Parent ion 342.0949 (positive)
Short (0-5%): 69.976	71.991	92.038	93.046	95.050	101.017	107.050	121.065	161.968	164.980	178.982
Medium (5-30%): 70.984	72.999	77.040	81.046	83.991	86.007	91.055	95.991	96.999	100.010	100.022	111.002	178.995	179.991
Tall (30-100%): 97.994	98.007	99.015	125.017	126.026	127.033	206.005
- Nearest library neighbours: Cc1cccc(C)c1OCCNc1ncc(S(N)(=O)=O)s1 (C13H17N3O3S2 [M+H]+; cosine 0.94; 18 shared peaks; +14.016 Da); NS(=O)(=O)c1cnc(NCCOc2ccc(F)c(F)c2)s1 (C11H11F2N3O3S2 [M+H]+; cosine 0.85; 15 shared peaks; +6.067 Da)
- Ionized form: [M+H]+
- What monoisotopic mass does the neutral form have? 341.0868
- Elemental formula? C14H19N3O3S2
- Any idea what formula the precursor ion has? C14H20N3O3S2+
- Exercise: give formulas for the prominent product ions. 206.005 C5H8N3O2S2+; 127.033 C5H7N2S+; 126.026 C5H6N2S+; 125.017 C5H5N2S+; 111.002 C4H3N2S+; 98.007 C4H4NS+; 97.994 C3H2N2S+; 86.007 C3H4NS+
- In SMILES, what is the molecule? CC(C)c1ccccc1OCCNc1ncc(S(N)(=O)=O)s1
- Name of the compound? 2-({2-[2-(propan-2-yl)phenoxy]ethyl}amino)-1,3-thiazole-5-sulfonamide
- Instrument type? Bruker timsTOF Pro 2
- Which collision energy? 60 eV
- CCS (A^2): 182.3
